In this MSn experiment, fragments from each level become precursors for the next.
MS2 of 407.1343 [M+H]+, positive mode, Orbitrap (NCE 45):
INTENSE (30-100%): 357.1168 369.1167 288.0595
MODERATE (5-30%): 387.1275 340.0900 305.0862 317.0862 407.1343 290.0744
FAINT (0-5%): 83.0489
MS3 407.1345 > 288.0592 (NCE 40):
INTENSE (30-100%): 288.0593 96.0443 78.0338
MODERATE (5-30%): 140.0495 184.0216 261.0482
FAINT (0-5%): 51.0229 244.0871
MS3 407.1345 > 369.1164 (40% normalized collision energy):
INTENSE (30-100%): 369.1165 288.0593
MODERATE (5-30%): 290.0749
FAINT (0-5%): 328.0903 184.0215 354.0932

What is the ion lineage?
C22H20FN4OS+ -(C5H10FNO)-> C17H10N3S+
C22H20FN4OS+ -(FH3O)-> C22H17N4S+
Which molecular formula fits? C22H19FN4OS. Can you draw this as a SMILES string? OCC1(F)CCN(c2nc(-c3ccccn3)nc3scc(-c4ccccc4)c23)C1.
